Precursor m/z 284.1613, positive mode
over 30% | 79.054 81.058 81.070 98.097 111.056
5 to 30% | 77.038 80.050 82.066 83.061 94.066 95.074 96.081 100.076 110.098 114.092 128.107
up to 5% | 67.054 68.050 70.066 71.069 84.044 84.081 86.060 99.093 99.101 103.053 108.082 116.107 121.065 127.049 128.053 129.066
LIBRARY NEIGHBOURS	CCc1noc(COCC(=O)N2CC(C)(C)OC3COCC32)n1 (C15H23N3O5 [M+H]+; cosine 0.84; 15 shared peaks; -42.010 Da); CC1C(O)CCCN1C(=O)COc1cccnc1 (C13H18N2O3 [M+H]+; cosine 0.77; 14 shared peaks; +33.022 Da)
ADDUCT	[M+H]+
NEUTRAL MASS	283.1532
FORMULA	C13H21N3O4
SMILES	CCc1noc(COCC(=O)N2CC(O)CCC2C)n1
INSTRUMENT	Bruker timsTOF Pro 2
COLLISION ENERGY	60 eV
CCS	165.1
